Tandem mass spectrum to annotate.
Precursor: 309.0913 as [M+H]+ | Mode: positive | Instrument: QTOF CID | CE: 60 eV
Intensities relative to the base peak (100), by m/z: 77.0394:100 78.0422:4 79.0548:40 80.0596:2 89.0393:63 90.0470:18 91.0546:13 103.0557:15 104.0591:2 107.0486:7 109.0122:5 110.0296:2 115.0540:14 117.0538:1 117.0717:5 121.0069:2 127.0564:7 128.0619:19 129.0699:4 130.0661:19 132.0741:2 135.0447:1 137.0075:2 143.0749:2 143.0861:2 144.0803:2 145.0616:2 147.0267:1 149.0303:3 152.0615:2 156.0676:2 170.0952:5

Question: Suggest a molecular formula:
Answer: C14H16N2O4S
Question: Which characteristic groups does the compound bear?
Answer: carboxylic acid; nitrile; sulfonamide; benzene ring
Question: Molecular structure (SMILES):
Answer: C=CCN(CCC#N)S(=O)(=O)c1cccc(CC(=O)O)c1
